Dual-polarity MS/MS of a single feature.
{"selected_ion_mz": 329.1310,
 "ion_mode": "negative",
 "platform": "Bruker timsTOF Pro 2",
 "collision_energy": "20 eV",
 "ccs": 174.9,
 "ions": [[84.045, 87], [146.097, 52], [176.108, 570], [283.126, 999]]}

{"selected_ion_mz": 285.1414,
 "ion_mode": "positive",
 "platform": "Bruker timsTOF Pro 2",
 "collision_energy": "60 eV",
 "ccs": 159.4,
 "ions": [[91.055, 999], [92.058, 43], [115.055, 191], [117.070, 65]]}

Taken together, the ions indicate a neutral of 284.1328 from 329.1310 as [M+HCOO]-, 284.1341 from 285.1414 as [M+H]+.
1. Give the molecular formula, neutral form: C14H18F2N2O2
2. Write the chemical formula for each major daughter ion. from the [M+H]+ precursor, 115.055 C9H7+, 91.055 C7H7+
3. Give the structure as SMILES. O=C(NCC(F)F)N1CCOC(Cc2ccccc2)C1
